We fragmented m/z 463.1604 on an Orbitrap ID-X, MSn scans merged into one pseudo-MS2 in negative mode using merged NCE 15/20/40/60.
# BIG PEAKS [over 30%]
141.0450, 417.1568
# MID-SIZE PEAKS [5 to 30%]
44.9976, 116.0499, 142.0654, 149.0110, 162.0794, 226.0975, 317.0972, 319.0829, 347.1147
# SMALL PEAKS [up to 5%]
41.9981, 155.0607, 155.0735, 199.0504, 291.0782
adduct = [M+HCOO]-
formula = C23H22N4O4
fragments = 417.1568 C23H21N4O4-; 347.1147 C19H15N4O3-; 319.0829 C17H11N4O3-; 226.0975 C13H12N3O-; 142.0654 C10H8N-; 141.0450 C9H5N2-; 116.0499 C8H6N-; 41.9981 CNO-
diagnostic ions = 41.9981 = cyanate
groups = amide, benzene ring, indole
smiles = O1CCOc2cc(NC(=O)Cn3c(-c4nnc(CCC)o4)cc4ccccc43)ccc21
